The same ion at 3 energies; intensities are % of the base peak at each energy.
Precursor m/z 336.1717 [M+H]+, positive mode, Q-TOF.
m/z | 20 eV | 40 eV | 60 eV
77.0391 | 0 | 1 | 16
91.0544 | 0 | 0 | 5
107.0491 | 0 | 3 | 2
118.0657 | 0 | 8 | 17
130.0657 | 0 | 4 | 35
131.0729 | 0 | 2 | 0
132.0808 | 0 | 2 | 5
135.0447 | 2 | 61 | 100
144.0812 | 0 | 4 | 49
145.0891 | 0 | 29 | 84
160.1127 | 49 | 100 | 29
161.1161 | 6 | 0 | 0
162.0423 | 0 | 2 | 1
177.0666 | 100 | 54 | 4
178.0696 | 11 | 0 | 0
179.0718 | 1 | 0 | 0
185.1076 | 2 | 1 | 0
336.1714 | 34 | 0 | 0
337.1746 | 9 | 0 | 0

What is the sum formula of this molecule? C20H21N3O2
What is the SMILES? COc1ccccc1-c1nnc(CNc2cccc3c2CCCC3)o1
